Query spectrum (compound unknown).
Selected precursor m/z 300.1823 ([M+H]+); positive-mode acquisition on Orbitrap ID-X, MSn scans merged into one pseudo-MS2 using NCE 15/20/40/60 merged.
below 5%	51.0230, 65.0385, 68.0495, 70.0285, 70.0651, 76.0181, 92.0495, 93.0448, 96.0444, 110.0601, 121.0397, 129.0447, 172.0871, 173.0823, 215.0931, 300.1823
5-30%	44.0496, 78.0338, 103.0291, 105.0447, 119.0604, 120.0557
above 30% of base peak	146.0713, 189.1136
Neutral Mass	299.1746
Precursor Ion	C16H22N5O+
Fragments	189.1136 C10H13N4+; 146.0713 C8H8N3+; 120.0557 C6H6N3+; 119.0604 C7H7N2+; 105.0447 C6H5N2+; 103.0291 C6H3N2+; 78.0338 C5H4N+; 44.0496 C2H6N+
Formula	C16H21N5O
Rdbe	9
Smiles	N#Cc1cccnc1N1CCN(C(=O)NCC2CCC2)CC1
